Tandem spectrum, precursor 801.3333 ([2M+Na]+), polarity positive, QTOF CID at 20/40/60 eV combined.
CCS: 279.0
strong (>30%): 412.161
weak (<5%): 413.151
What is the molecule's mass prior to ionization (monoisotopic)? 389.1715. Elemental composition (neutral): C21H22F3N3O.
